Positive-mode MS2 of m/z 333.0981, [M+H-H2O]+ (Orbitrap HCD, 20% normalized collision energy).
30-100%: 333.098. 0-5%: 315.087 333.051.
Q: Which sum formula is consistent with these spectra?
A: C18H14N4O4
Q: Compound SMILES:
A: O=C(O)c1cccc(Nc2nccc(Nc3ccccc3C(=O)O)n2)c1
Q: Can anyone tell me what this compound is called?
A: Bisanilinopyrimidine, 3q
